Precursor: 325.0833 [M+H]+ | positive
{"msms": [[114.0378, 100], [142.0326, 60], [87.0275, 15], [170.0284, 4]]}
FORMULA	C12H15F3N2O3S
FRAGMENTS	142.0326 C6H8NOS+
GROUPS	amide, alcohol, pyrrolidine, thiazole, trifluoromethyl
SMILES	Cc1sc(=O)n(CC(=O)N2CCC(O)(C(F)(F)F)C2)c1C
INSTRUMENT	Bruker timsTOF Pro 2
COLLISION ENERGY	40 eV
CCS	166.1
